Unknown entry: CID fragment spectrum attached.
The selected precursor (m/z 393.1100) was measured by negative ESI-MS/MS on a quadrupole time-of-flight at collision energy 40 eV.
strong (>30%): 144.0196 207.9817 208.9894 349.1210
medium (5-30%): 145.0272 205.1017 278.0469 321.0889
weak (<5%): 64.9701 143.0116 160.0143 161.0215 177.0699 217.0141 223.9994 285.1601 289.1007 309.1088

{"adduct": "[M-H]-", "formula": "C16H21F3N2O4S", "groups": "carboxylic acid; tertiary amine; sulfonamide; benzene ring; pyrrolidine; trifluoromethyl", "smiles": "CCN(C)CC1CCN(S(=O)(=O)c2ccc(C(=O)O)c(C(F)(F)F)c2)C1"}
